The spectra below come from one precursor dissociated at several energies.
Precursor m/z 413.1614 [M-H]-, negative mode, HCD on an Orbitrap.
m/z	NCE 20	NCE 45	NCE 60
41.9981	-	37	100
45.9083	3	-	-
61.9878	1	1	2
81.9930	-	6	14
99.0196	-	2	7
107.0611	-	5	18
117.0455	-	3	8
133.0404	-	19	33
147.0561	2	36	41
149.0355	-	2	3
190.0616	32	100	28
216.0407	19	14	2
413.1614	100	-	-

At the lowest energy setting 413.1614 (C24H21N4O3-) is the base peak; at the highest, 41.9981 (CNO-) is.
Product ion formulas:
216.0407 C10H6N3O3-, 190.0616 C9H8N3O2-, 147.0561 C8H7N2O-, 133.0404 C7H5N2O-, 107.0611 C6H7N2-, 81.9930 C3NO2-, 41.9981 CNO-
Predicted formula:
C24H22N4O3
SMILES:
c1ccc(-c2ccc(C)cc2)cc1CNC(=O)Nc1cccc(N2C(=O)CNC2=O)c1
